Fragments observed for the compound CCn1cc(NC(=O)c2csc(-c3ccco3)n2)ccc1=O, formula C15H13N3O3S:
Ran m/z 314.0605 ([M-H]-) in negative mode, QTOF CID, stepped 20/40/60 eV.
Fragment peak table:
132.0319 2
135.0198 43
150.0019 32
163.0510 9
221.0387 3
243.0235 18
285.0208 4
314.0608 100
Ion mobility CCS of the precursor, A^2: 180.8
